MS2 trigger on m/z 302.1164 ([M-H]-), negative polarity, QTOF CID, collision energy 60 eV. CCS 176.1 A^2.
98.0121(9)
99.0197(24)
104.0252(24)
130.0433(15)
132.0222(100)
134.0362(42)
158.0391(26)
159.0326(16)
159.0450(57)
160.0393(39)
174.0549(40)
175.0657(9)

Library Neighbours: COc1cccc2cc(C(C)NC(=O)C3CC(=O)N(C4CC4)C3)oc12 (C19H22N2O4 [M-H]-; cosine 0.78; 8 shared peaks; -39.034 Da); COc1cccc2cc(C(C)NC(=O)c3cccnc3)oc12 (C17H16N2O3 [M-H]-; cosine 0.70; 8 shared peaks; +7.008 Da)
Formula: C15H17N3O4
Fragments: 175.0657 C10H9NO2-, 174.0549 C10H8NO2-, 159.0450 C10H7O2-, 99.0197 C3H3N2O2-, 98.0121 C3H2N2O2-
Smiles: COc1cccc2cc(C(C)NC(=O)C3CNC(=O)N3)oc12
